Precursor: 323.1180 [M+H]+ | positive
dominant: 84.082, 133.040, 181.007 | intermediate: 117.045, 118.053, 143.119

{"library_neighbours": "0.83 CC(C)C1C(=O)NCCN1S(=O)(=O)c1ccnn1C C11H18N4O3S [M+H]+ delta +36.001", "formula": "C14H18N4O3S", "precursor_ion": "C14H19N4O3S+", "fragments": "181.007 C7H5N2O2S+; 117.045 C7H5N2+; 84.082 C5H10N+", "diagnostic_ions": "84.082 = tetrahydropyridinium (piperidine type)", "groups": "amide, sulfonamide, pyridine, piperidine", "smiles": "CNC(=O)C1CCCCN1S(=O)(=O)c1c[nH]c2ncccc12", "instrument": "Bruker timsTOF Pro 2", "collision_energy": "40 eV", "ccs": "174.7"}
